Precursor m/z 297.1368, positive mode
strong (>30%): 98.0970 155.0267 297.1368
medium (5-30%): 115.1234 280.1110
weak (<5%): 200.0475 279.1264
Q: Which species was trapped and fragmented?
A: [M+H]+
Q: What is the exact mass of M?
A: 296.1292
Q: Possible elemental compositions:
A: C15H21ClN2O2 (+1.2 ppm), C10H21FN4O3S (-7.8 ppm), C12H21FO7 (+8.1 ppm), C8H20N6O4S (+9.6 ppm); 29 CHNOPSFCl formulas within 10 ppm
Q: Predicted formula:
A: C15H21ClN2O2
Q: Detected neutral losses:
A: H3N (ammonia) to 280.1110
Q: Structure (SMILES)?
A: COc1ccc(CC(=O)N2CCC(N)CC2C)c(Cl)c1
Q: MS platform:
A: Bruker timsTOF Pro 2
Q: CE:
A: 20 eV
Q: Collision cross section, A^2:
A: 167.3
